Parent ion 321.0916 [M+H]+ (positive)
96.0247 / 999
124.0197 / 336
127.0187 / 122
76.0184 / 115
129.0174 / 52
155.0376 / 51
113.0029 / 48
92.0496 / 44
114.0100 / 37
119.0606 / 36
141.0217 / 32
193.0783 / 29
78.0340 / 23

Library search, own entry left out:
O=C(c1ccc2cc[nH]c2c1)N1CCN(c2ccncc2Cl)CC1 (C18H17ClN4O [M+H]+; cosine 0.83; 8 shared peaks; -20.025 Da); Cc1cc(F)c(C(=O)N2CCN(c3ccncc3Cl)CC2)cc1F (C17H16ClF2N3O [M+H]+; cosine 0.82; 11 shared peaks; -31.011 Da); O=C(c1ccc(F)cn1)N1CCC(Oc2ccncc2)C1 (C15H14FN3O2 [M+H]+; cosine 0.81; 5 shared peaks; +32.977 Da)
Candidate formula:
C15H14ClFN4O
Putative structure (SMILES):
O=C(c1cncc(F)c1)N1CCN(c2ccncc2Cl)CC1
Which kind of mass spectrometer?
Bruker timsTOF Pro 2
CE:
60 eV
Collision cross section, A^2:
175.7
